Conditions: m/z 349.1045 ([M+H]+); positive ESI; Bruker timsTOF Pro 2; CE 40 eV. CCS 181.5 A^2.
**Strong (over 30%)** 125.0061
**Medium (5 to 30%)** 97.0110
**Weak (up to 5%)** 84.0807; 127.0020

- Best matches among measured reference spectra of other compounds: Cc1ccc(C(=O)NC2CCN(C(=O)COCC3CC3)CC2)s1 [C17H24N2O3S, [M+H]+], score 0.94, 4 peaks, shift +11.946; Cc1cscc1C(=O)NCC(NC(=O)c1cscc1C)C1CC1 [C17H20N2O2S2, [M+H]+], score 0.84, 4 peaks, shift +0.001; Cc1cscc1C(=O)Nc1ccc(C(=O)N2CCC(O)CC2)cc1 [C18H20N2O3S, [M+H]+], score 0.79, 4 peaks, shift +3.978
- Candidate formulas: C17H20N2O2S2 (+1.7 ppm), C13H16F3N4O2P (+2.7 ppm), C9H19ClF2N6O2S (+7.3 ppm); 106 CHNOPSFCl formulas within 10 ppm
- Formula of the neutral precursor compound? C17H20N2O2S2
- Fragment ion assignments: 125.0061 C6H5OS+, 97.0110 C5H5S+, 84.0807 C5H10N+
- Present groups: amide, piperidine, thiophene
- Identify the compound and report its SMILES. C1(NC(=O)c2ccc(C)s2)CCN(C(=O)Cc2cccs2)CC1
